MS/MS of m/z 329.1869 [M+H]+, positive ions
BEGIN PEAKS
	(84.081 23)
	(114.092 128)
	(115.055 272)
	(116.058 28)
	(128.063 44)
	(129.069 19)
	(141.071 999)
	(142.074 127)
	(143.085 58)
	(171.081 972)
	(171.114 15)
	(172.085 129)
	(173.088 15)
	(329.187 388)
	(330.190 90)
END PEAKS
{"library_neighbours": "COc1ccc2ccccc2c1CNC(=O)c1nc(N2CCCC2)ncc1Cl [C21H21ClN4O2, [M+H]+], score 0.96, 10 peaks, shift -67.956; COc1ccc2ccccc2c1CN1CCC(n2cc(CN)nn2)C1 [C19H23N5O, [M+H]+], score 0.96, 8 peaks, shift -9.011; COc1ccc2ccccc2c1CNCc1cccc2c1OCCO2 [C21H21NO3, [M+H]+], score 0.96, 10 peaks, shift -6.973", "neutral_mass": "328.1787", "candidate_formulas": "C18H29ClO3 (-2.7 ppm), C19H24N2O3 (+2.8 ppm), C10H29N6O2PS (-4.3 ppm), C11H28N4O5S (+4.8 ppm), C14H22F2N6O (-8.2 ppm); 37 CHNOPSFCl formulas within 10 ppm", "formula": "C19H24N2O3", "fragments": "171.081 C12H11O+; 143.085 C11H11+; 141.071 C11H9+; 115.055 C9H7+; 114.092 C6H12NO+", "smiles": "CCN1CCOC(C(=O)NCc2c(OC)ccc3ccccc23)C1", "instrument": "Bruker timsTOF Pro 2", "collision_energy": "stepped 20/40/60 eV", "ccs": "178.1"}
